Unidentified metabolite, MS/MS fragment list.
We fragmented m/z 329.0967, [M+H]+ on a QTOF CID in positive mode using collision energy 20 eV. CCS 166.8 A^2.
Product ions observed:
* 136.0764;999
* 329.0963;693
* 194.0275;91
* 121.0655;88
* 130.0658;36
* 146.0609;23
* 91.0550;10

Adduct [M+H]+ -> M = 329.0967 - 1.0073 = 328.0894 Da
Mass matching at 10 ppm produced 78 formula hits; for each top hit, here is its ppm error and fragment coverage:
C12H11F3N6O2 -0.4 ppm, 100%
C17H14ClFN4 +1.0 ppm, 100%
C10H16N8OS2 +1.8 ppm, 100%
C13H16N2O8 -3.8 ppm, 100%
C17H16N2O3S +3.8 ppm, 100%
The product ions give C17H16N2O3S and C13H16N2O8 the same support; formula: C17H16N2O3S (+3.8 ppm, RDBE 11).
Candidate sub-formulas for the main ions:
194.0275 C9H8NO2S+, loss of C8H9NO
136.0764 C8H10NO+, loss of C9H7NO2S
130.0658 C9H8N+, loss of C8H9NO3S
121.0655 C8H9O+, loss of C9H8N2O2S
Structural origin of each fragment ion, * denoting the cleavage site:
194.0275 *S(=O)(=O)c1cnc2ccccc2c1
136.0764 *NCc1ccccc1OC
130.0658 *c1cnc2ccccc2c1
121.0655 *Cc1ccccc1OC
The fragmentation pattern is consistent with COc1ccccc1CNS(=O)(=O)c1cnc2ccccc2c1, formula C17H16N2O3S.
